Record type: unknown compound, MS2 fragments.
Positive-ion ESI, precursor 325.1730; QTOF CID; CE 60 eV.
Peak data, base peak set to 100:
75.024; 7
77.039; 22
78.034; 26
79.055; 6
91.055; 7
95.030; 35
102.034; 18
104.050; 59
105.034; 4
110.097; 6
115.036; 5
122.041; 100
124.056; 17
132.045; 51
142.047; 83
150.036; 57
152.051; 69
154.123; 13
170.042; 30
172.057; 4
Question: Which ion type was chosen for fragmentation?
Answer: [M+H]+
Question: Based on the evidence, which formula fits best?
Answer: C17H22F2N2O2
Question: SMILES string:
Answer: CC(F)(F)c1ccc(C(=O)N2CCCC3(CCOCC3)C2)cn1
Question: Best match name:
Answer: 2-[6-(1,1-difluoroethyl)pyridine-3-carbonyl]-9-oxa-2-azaspiro[5.5]undecane
